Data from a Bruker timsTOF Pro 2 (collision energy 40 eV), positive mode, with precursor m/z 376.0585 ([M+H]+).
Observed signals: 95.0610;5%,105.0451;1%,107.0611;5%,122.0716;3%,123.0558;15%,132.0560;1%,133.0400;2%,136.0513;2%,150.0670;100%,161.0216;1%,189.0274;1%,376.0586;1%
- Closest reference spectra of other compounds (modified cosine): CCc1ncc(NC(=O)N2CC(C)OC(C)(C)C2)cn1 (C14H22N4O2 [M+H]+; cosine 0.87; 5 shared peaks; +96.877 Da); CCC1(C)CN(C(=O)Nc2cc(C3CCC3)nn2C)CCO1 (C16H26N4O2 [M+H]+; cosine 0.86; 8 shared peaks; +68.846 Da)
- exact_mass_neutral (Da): 375.0501
- MolecularFormula: C14H12F3N3O4S
- RDB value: 9
- Structure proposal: [nH]1cnc2c(c1=O)CCN(S(=O)(=O)c1cccc(OC(F)(F)F)c1)C2
